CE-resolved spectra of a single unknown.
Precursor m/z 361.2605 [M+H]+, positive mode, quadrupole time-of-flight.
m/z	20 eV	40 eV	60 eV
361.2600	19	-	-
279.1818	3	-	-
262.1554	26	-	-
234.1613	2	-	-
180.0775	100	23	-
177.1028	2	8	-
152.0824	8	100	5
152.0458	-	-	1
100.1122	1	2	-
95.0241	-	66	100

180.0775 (C8H10N3O2+) is most intense at low collision energy but is overtaken by 95.0241 (C4H3N2O+) at high collision energy.
Molecular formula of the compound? C20H32N4O2. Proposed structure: CCN(CC(=O)N1CCCCCC1)C(=O)c1ccn(C2CCCCC2)n1. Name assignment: N-[2-(azepan-1-yl)-2-oxoethyl]-1-cyclohexyl-N-ethyl-1H-pyrazole-3-carboxamide.
